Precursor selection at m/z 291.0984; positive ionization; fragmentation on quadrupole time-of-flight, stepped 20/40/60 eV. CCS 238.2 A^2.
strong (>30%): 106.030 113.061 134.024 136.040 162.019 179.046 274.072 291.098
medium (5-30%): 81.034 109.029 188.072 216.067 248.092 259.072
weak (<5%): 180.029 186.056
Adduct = [M+H]+
Neutral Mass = 290.0903
Formula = C14H14N2O5
Rdbe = 9
Smiles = COC(=O)C1(COc2ccc3oc(C(N)=O)nc3c2)CC1
